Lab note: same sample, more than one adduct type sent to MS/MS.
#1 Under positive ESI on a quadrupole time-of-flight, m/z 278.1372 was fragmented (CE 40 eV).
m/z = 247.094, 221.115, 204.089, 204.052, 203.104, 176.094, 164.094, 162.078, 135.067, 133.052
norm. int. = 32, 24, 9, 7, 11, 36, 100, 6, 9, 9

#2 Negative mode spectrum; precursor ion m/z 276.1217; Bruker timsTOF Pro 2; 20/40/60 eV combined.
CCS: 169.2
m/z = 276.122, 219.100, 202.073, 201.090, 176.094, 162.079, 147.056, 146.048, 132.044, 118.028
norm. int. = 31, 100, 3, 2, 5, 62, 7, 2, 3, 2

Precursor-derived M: 277.1299 from 278.1372 as [M+H]+, 277.1290 from 276.1217 as [M-H]-.
formula: C11H15N7O2
fragments: from the [M-H]- precursor, 219.100 C9H11N6O-; 176.094 C8H10N5-; 162.079 C7H8N5-
smiles: CNC(=O)NC(=O)Cn1cnc2c(N(C)C)ncnc21
name: 1-{2-[6-(dimethylamino)-9H-purin-9-yl]acetyl}-3-methylurea
